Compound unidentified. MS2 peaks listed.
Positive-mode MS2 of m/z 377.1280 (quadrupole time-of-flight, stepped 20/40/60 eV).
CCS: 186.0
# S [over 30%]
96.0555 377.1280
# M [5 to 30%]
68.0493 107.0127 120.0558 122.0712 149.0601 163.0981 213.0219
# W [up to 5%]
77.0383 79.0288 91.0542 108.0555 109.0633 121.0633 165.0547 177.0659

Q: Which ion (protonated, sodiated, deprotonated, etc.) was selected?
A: [M+H]+
Q: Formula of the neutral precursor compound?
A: C17H20N4O4S
Q: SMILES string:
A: C1CCOc2ccc(S(=O)(=O)N3CCN(c4ncccn4)CC3)cc2O1
